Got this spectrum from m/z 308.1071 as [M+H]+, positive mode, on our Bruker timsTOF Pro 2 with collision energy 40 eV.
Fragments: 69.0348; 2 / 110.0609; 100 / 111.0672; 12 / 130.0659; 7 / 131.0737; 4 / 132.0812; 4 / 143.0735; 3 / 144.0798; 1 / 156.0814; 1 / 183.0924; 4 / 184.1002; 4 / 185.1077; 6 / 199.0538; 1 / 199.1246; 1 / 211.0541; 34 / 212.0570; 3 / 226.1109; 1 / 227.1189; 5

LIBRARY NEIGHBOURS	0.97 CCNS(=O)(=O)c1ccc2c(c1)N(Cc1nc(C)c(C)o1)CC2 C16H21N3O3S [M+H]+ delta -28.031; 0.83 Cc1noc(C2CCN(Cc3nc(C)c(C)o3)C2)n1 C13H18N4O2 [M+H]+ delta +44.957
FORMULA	C14H17N3O3S
FRAGMENTS	227.1189 C14H15N2O+; 211.0541 C9H11N2O2S+; 185.1077 C12H13N2+; 130.0659 C9H8N+; 110.0609 C6H8NO+
GROUPS	aniline nitrogen, sulfonamide, benzene ring
SMILES	Cc1nc(CN2CCc3ccc(S(N)(=O)=O)cc32)oc1C
